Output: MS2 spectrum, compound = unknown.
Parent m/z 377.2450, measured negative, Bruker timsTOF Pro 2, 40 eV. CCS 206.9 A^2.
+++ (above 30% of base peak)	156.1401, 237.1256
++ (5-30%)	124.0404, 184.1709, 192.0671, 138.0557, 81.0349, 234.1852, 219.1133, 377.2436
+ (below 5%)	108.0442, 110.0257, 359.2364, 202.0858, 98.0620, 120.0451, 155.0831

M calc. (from [M-H]-): 377.2450 + 1.0073 = 378.2523 Da
At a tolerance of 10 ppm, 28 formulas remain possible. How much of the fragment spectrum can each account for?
C14H34N8O2S -0.7 ppm, 97%
C21H34N2O4 +1.1 ppm, 100%
C19H36F2N2OS +1.7 ppm, 84%
C16H35ClN6O2 +3.4 ppm, 82%
C19H31FN6O -5.4 ppm, 99%
Equal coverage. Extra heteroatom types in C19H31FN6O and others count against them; C21H34N2O4 stands (+1.1 ppm, RDBE 6).
Fragment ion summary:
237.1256 C12H17N2O3-, loss of C9H16O
192.0671 C10H10NO3-, loss of C11H23NO
184.1709 C11H22NO-, loss of C10H11NO3
156.1401 C9H18NO-, loss of C12H15NO3
138.0557 C7H8NO2-, loss of C14H25NO2
124.0404 C6H6NO2-, loss of C15H27NO2
81.0349 C5H5O-, loss of C16H28N2O3
Suggested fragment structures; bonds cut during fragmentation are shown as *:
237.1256 *N1CCC(O)(CNC(=O)c2occc2C)CC1
156.1401 *N(*)C(=O)CC(CC)C(C)(C)C
138.0557 *CNC(=O)c1occc1C
124.0404 *NC(=O)c1occc1C
ID: CCC(CC(=O)N1CCC(O)(CNC(=O)c2occc2C)CC1)C(C)(C)C  FORMULA: C21H34N2O4
